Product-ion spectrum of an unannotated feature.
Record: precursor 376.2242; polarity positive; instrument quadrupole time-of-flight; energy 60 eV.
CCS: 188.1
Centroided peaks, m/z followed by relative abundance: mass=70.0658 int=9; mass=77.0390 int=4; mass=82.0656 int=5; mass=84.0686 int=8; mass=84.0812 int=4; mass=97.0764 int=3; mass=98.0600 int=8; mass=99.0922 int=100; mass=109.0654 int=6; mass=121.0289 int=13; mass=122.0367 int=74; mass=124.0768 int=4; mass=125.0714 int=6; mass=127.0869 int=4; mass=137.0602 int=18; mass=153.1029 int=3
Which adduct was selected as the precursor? [M+H]+
From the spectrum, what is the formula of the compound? C20H29N3O4
Record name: 3-(2-methoxyphenoxy)-1-{4-[2-oxo-2-(pyrrolidin-1-yl)ethyl]piperazin-1-yl}propan-1-one
Give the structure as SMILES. COc1ccccc1OCCC(=O)N1CCN(CC(=O)N2CCCC2)CC1
